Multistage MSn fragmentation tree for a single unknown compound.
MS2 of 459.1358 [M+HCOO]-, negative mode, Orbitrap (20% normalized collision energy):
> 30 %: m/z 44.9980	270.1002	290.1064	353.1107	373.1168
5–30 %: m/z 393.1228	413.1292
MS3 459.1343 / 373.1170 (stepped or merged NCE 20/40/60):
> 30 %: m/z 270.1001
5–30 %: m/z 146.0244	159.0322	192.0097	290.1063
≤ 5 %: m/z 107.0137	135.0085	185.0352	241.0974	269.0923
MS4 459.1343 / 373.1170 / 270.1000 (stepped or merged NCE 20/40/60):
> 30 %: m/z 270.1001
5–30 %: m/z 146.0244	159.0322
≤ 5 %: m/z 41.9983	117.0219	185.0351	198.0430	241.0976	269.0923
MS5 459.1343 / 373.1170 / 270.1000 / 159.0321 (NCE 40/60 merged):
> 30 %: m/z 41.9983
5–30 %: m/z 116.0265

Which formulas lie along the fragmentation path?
C18H21F6N2O5-, minus CH4F2O2 gives C17H17F4N2O3-
1. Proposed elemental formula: C17H20F6N2O3
2. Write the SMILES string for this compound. O=C(NCC1CCCCN1)c1cc(OCC(F)(F)F)ccc1OCC(F)(F)F
3. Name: flecainide
